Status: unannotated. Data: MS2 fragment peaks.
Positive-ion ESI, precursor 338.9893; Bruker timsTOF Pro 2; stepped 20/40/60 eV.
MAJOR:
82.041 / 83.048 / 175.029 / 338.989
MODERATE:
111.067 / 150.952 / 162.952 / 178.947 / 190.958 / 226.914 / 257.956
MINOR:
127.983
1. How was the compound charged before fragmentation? [M+H]+
2. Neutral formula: C10H9Cl2FN4O2S
3. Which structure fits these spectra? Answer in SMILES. O=S(=O)(c1c(Cl)cc(F)cc1Cl)N(C)Cc1nnc[nH]1
